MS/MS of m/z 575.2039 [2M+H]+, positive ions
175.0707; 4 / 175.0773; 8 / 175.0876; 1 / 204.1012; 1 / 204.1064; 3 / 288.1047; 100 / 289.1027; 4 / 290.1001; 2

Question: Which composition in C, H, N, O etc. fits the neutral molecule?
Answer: C16H17NO2S
Question: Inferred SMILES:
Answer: O=C(NCc1cccs1)c1ccc(OCC2CC2)cc1
Question: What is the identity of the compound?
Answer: 4-(cyclopropylmethoxy)-N-[(thiophen-2-yl)methyl]benzamide
Question: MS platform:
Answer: Bruker timsTOF Pro 2
Question: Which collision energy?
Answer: 20 eV
Question: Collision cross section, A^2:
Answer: 246.9
